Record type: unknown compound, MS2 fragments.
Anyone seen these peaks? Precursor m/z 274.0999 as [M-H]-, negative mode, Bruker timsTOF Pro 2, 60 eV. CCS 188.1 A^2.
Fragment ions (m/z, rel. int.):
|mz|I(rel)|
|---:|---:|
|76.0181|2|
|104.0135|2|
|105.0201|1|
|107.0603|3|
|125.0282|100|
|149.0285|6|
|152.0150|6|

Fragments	152.0150 C7H3FNO2-; 149.0285 C8H4FNO-; 125.0282 C6H4FNO-; 107.0603 C6H7N2-
Formula	C14H14FN3O2
Rdbe	9
Smiles	COc1ccc(NC(=O)c2cc(C3CC3)[nH]n2)cc1F
Name	5-cyclopropyl-N-(3-fluoro-4-methoxyphenyl)-1H-pyrazole-3-carboxamide
